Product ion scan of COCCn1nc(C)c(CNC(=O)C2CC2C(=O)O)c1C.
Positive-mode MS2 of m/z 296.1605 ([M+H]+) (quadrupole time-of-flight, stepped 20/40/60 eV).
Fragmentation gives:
       m/e     Height      label
--------------------------------
    94.066       0.02     C6H8N+
   109.076       0.27    C6H9N2+
   123.092       0.06   C7H11N2+
   135.092       0.11   C8H11N2+
   155.118       0.14  C8H15N2O+
   167.118       1.00  C9H15N2O+
   296.161       0.16 C14H22N3O4+
CCS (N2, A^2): 174.2
